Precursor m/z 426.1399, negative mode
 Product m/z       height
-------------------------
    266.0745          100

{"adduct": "[M-H]-", "formula": "C24H21N5OS", "fragments": "266.0745 C15H12N3S-", "smiles": "Cc1[nH]c(=O)c(C#N)c(C)c1CSc1nnc(-c2ccccc2)n1Cc1ccccc1", "instrument": "Orbitrap ID-X", "collision_energy": "NCE 15"}
